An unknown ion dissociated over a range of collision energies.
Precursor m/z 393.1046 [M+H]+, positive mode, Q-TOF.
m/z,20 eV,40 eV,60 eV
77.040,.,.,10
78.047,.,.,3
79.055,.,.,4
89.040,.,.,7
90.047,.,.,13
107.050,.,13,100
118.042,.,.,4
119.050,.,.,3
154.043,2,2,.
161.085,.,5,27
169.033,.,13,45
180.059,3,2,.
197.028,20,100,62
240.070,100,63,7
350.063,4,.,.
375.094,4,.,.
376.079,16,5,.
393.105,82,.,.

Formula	C19H21ClN2O3S
Smiles	Cc1ccc(S(C)(=O)=O)cc1C(=O)N1CCNCC1c1cccc(Cl)c1
Name	2-(3-chlorophenyl)-1-(5-methanesulfonyl-2-methylbenzoyl)piperazine
